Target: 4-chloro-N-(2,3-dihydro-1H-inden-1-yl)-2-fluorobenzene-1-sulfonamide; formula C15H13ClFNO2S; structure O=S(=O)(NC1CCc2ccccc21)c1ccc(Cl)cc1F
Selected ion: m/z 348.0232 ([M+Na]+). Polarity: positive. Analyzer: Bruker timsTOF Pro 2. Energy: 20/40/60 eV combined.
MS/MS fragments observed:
117.0702:100[C9H9+] 348.0243:64[C15H13ClFNNaO2S+] 231.9596:50[C9H4ClNNaOS+] 231.9632:15[C8H4ClFNO2S+] 115.0540:7[C9H7+] 91.0546:7[C7H7+] 231.9542:7 109.0445:4[C7H6F+] 110.0952:4 115.0515:4 133.0443:3 222.0814:2
Collision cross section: 172.9
